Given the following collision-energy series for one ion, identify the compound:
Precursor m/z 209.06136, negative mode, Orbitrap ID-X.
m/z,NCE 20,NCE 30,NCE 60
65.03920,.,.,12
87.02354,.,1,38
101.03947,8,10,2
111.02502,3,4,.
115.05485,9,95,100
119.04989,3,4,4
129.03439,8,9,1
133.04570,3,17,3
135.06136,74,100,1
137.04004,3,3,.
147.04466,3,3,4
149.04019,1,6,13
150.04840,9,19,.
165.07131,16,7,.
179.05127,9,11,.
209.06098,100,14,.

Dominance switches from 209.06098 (C11H10FO3-) to 115.05485 (C9H7-) across the collision energy range.
Question: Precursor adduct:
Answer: [M-H]-
Question: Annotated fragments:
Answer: 179.05127 C10H8FO2-, 165.07131 C10H10FO-, 150.04840 C9H7FO-, 149.04019 C9H6FO-, 135.06136 C9H8F-, 133.04570 C9H6F-, 115.05485 C9H7-, 87.02354 C7H3-
Question: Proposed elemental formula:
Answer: C11H11FO3
Question: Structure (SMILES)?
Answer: COc1cc(C2CC2C(=O)O)ccc1F
